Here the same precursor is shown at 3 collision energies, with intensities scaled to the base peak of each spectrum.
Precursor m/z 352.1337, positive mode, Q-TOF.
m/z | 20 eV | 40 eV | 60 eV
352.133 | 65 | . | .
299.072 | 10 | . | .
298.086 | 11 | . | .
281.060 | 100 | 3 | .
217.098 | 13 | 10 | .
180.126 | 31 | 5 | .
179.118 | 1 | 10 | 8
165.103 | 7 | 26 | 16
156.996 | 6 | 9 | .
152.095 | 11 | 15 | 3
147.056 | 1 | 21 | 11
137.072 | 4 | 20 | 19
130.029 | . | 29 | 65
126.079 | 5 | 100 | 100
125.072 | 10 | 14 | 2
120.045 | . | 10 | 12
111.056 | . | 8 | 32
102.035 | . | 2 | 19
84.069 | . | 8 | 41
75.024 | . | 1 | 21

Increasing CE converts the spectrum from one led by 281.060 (C12H13N2O4S+) to one led by 126.079 (C6H10N2O+).
1. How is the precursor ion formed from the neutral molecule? [M+H]+
2. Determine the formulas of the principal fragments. 299.072 C15H13N3O2S+; 298.086 C12H16N3O4S+; 281.060 C12H13N2O4S+; 217.098 C12H13N2O2+; 147.056 C8H7N2O+; 126.079 C6H10N2O+; 125.072 C6H9N2O+; 111.056 C5H7N2O+
3. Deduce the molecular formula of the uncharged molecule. C16H21N3O4S
4. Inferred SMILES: CC(C)c1nnc(COc2ccc(S(=O)(=O)NCC3CC3)cc2)o1
